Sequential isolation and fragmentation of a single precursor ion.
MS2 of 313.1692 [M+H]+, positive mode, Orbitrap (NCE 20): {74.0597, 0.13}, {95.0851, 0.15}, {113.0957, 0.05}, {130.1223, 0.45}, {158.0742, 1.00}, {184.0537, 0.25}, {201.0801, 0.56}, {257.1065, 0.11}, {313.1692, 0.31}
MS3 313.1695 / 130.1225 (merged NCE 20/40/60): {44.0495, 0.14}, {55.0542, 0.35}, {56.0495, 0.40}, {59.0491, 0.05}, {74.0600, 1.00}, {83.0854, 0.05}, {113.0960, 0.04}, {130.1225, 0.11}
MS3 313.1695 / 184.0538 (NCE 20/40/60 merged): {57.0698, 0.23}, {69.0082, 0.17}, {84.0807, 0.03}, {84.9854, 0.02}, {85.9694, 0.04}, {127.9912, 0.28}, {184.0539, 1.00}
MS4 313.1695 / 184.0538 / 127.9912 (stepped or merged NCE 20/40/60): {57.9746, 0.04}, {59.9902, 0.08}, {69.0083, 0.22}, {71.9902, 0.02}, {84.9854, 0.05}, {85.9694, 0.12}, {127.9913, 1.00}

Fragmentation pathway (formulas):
C14H25N4O2S+, minus C7H9N3OS gives C7H16NO+
C14H25N4O2S+, minus C7H15NO gives C7H10N3OS+, minus C4H8 gives C3H2N3OS+
1. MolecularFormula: C14H24N4O2S
2. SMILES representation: CC1(C)CC(NC(=O)Nc2nnc(C(C)(C)C)s2)CCO1
